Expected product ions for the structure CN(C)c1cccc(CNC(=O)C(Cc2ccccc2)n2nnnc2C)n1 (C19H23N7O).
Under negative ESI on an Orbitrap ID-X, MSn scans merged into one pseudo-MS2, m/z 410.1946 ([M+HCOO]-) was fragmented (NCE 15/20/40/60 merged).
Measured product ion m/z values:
364.1890 11 C19H22N7O-
83.0358 100 C2H3N4-
44.9977 14
42.0094 7
